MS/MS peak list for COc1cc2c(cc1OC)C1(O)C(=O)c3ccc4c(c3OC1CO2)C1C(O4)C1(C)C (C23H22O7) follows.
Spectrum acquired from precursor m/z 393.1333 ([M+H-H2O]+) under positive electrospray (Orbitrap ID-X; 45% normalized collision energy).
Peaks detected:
191.071 999 C11H11O3+
365.140 219 C22H21O5+
335.093 108 C20H15O5+
107.049 84 C7H7O+
347.092 75 C21H15O5+
176.047 74 C10H8O3+
393.134 74 C23H21O6+
